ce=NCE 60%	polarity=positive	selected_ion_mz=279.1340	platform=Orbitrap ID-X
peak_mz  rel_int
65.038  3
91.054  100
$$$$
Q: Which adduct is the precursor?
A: [M+H]+
Q: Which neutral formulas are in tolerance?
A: C14H18N2O4 (+0.2 ppm), C9H19ClN6O2 (+3.3 ppm), C11H19FN2O5 (-3.9 ppm), C8H19N6O3P (+3.9 ppm); 9 CHNOPSFCl formulas within 5 ppm
Q: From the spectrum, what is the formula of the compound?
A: C14H18N2O4
Q: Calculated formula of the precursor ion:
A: C14H19N2O4+
Q: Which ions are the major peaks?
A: 91.054 C7H7+
Q: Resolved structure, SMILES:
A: COC(=O)C1CNCCN1C(=O)OCc1ccccc1
